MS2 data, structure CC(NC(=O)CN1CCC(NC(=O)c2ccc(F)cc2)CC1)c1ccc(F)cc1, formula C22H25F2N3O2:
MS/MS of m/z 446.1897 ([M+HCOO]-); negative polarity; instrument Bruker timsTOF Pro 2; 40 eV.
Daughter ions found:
138.036 22 C7H5FNO-
195.094 3 C10H12FN2O-
221.110 3 C12H14FN2O-
233.110 5 C13H14FN2O-
261.141 13 C15H18FN2O-
304.147 4 C16H19FN3O2-
400.183 100 C22H24F2N3O2-
CCS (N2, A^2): 208.3
